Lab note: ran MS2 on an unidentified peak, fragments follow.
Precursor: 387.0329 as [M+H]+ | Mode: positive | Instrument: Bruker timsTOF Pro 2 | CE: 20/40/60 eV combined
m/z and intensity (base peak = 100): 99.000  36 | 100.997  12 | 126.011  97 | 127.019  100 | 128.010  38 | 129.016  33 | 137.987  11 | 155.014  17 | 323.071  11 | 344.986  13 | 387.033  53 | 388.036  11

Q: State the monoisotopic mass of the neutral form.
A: 386.0259
Q: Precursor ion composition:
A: C16H17Cl2N2O3S+
Q: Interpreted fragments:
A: 344.986 C13H11Cl2N2O3S+, 126.011 C6H5ClN+
Q: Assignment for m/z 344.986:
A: C13H11Cl2N2O3S+
Q: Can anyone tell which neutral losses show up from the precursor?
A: C3H6 (propene) to 344.986
Q: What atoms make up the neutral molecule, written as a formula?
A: C16H16Cl2N2O3S
Q: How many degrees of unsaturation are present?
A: 9
Q: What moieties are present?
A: amide, aniline nitrogen, sulfonamide, benzene ring, aryl chloride
Q: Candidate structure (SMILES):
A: c1(C(=O)NC(C)C)ccc(Cl)c(S(=O)(=O)Nc2ccc(Cl)cc2)c1
